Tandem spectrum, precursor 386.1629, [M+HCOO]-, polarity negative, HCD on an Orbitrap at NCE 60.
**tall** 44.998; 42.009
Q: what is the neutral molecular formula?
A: C18H20FN5O
Q: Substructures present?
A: benzene ring; aryl fluoride
Q: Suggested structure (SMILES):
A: CCCn1nnnc1NCc1ccccc1OCc1ccc(F)cc1
Q: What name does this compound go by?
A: N-{2-[(4-fluorobenzyl)oxy]benzyl}-1-propyl-1H-tetrazol-5-amine
